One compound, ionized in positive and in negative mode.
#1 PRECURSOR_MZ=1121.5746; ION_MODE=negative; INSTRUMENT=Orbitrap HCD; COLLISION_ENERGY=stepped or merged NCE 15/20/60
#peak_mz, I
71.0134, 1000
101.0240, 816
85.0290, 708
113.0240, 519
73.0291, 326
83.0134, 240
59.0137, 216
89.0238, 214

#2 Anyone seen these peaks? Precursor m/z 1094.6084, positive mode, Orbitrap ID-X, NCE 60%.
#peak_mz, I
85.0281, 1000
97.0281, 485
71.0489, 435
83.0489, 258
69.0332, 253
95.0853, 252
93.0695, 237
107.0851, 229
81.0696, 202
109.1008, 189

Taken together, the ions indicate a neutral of 1076.5764 from 1121.5746 as [M+HCOO]-; 1076.5746 from 1094.6084 as [M+NH4]+.
1. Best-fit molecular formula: C53H88O22
2. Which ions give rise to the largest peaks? from the [M+HCOO]- precursor, 113.0240 C5H5O3-; 101.0240 C4H5O3-; 85.0290 C4H5O2-; 73.0291 C3H5O2-; 71.0134 C3H3O2-
3. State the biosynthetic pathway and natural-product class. Terpenoids / Triterpenoids / Oleanane triterpenoids
4. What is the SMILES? CC1OC(OC2C(OC3COC(OC4CCC5(C)C(CCC6(C)C5CCC57OCC8(CCC(C)(CO)CC85)C(O)CC67C)C4(C)C)C(OC4OC(CO)C(O)C(O)C4O)C3O)OC(CO)C(O)C2O)C(O)C(O)C1O
5. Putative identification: ardisicrenoside A
